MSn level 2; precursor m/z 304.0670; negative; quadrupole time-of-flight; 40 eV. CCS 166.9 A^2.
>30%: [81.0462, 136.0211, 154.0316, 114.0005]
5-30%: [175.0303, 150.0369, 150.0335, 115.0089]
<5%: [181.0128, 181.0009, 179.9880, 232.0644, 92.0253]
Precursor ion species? [M-H]-
Mass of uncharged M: 305.0747
Possible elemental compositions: C9H17F2NO6S (-0.6 ppm), C13H12FN5OS (-1.3 ppm), C7H14F3N5O3S (-8.7 ppm); 50 CHNOPSFCl formulas within 10 ppm
Assigned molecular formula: C13H12FN5OS
Interpreted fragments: 150.0369 C8H5FNO-, 136.0211 C7H3FNO-, 115.0089 C2H3N4S-
Tentative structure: Nc1nnc(SCc2nc3cc(F)ccc3o2)n1C1CC1
